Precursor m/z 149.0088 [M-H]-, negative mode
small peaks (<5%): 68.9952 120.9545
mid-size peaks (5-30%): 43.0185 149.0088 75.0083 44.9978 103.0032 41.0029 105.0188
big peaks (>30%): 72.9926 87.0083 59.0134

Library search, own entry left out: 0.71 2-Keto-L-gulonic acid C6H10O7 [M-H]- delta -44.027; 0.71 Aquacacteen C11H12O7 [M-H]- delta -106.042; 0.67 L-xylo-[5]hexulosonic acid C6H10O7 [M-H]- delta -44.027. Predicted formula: C4H6O6. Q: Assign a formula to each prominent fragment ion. 87.0083 C3H3O3-, 72.9926 C2HO3-, 59.0134 C2H3O2-. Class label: Carbohydrates and carbohydrate conjugates. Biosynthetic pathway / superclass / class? Fatty acids / Fatty Acids and Conjugates / Hydroxy fatty acids. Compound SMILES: O=C(O)C(O)C(O)C(=O)O. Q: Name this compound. Tartaric acid. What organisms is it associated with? Punica granatum, Vitis vinifera, Tamarindus indica and others. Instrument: Orbitrap ID-X. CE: 30% (normalized).
